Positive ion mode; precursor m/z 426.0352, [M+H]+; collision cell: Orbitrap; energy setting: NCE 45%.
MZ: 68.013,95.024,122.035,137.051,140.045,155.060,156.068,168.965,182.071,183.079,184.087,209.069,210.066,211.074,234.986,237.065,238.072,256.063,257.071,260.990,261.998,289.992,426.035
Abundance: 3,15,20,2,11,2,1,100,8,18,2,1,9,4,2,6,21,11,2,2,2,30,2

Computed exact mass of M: 425.0288. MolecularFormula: C19H13BrFN5O. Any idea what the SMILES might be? c1cccc(-c2noc(-c3cncnc3NCc3ccccc3Br)n2)c1F.
